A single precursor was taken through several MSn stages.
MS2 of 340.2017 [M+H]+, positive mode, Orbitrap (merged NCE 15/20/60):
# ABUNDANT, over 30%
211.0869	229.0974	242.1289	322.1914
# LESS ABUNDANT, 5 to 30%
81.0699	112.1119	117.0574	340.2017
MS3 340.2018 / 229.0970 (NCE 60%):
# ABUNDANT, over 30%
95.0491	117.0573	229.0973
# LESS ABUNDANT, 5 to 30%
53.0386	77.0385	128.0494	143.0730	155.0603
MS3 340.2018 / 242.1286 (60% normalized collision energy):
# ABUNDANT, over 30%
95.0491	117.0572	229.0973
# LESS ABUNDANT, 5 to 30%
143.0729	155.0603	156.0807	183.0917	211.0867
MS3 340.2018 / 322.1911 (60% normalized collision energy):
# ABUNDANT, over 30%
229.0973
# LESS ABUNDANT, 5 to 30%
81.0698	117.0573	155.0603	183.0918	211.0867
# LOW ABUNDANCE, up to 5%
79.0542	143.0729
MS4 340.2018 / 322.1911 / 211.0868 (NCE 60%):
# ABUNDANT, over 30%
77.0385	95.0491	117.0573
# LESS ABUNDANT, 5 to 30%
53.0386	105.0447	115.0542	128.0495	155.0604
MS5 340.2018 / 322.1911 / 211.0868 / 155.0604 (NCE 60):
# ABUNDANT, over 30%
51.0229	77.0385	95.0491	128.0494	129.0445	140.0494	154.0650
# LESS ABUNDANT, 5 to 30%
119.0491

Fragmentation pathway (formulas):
C20H26N3O2+, minus C7H13N gives C13H13N2O2+
C20H26N3O2+, minus C6H10O gives C14H16N3O+
C20H26N3O2+, minus H2O gives C20H24N3O+, minus C7H13N gives C13H11N2O+, minus C3H4O gives C10H7N2+
So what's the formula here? C20H25N3O2
Translate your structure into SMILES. CN(CC1(O)CCCC1)C(=O)c1nn(-c2ccccc2)c2c1CCC2
